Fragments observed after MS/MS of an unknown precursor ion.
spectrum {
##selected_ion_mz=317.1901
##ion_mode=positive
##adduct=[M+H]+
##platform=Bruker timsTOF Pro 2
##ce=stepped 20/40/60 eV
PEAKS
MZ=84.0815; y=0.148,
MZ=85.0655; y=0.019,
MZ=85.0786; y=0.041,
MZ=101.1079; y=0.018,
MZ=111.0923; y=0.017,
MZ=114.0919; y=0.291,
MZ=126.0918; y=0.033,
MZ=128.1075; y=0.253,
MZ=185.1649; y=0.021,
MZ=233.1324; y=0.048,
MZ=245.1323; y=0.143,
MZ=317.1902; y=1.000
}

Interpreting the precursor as [M+H]+ gives M = 317.1901 - 1.0073, i.e. 316.1828 Da.
Of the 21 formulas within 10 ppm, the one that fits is C15H28N2O3S (+2.4 ppm, RDBE 3).
Explained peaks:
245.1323 C11H21N2O2S+, loss of C4H8O
233.1324 C10H21N2O2S+, loss of C5H8O
128.1075 C7H14NO+, loss of C8H15NO2S
114.0919 C6H12NO+, loss of C9H17NO2S
84.0815 C5H10N+, loss of C10H19NO3S
Explained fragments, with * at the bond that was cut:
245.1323 *C(*)N1CCN(S(=O)(=O)CCC2CC2)C(C)C1
233.1324 *N1CCN(S(=O)(=O)CCC2CC2)C(C)C1
So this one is (2R)-1-(2-cyclopropylethanesulfonyl)-2-methyl-4-(oxan-4-yl)piperazine, C15H28N2O3S, with SMILES O1CCC(N2CCN(S(=O)(=O)CCC3CC3)C(C)C2)CC1.
Some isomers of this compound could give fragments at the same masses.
